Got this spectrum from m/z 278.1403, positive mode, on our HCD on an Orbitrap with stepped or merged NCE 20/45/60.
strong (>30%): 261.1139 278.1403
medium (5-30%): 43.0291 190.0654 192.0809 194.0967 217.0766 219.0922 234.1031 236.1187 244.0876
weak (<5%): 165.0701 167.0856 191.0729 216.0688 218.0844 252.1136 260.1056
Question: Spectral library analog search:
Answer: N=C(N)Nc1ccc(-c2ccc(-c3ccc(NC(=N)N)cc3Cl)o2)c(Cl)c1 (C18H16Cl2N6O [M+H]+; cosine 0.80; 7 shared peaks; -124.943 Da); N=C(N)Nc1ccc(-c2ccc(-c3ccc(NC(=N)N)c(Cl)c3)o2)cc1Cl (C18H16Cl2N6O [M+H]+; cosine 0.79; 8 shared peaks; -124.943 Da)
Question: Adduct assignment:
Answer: [M+H]+
Question: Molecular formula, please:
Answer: C16H15N5
Question: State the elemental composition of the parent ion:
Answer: C16H16N5+
Question: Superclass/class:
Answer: Organoheterocyclic compounds > Indoles and derivatives > Indoles
Question: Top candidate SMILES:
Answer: N=C(N)c1ccc(-c2cc3ccc(C(=N)N)cc3[nH]2)cc1
Question: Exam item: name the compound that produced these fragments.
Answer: dapi
